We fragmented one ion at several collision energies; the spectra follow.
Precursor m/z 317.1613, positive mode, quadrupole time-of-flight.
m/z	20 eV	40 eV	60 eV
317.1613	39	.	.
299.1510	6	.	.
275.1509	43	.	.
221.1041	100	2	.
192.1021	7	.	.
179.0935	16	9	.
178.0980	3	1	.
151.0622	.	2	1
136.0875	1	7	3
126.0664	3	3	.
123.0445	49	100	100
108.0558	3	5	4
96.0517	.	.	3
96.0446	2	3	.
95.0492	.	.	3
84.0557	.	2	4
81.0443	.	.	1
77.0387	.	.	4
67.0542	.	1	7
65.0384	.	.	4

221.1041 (C10H13N4O2+) rules the low-energy spectrum, and 123.0445 (C7H7O2+) rules the high-energy one.
ADDUCT	[M+H]+
FRAGMENTS	275.1509 C14H19N4O2+, 221.1041 C10H13N4O2+, 179.0935 C8H11N4O+, 123.0445 C7H7O2+
FORMULA	C16H20N4O3
NAME	N-{1-[1-(3,5-dimethylfuran-2-carbonyl)pyrrolidin-3-yl]-1H-pyrazol-3-yl}acetamide
SMILES	CC(=O)Nc1ccn(C2CCN(C(=O)c3oc(C)cc3C)C2)n1
